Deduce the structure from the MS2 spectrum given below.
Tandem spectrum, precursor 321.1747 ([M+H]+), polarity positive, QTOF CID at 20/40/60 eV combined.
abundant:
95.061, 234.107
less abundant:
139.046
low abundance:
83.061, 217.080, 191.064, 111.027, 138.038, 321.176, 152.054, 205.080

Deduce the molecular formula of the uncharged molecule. C16H24N4OS. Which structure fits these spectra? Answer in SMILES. C(NCc1nccn1C)C(c1ccc(C)s1)N1CCOCC1.
